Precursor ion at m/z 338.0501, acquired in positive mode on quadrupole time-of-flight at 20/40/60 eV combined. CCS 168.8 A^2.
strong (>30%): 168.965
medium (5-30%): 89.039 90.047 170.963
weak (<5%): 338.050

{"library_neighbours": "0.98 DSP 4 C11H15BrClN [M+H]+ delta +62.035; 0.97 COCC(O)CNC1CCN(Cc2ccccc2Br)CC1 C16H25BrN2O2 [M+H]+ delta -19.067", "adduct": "[M+H]+", "formula": "C14H16BrN3O2", "fragments": "168.965 C7H6Br+, 90.047 C7H6+, 89.039 C7H5+", "smiles": "Cc1noc(C)c1NC(=O)N(C)Cc1ccc(Br)cc1"}
